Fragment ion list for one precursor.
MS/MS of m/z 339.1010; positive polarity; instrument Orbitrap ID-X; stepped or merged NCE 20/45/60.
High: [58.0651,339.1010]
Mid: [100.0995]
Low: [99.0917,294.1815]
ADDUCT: [M+H]+
FORMULA: C15H18N2O5S
GROUPS: carboxylic acid, tertiary amine, sulfonamide, benzene ring, piperazine, furan
SMILES: c12cc(S(=O)(=O)N3CCN(C)CC3)ccc1oc(C(=O)O)c2C
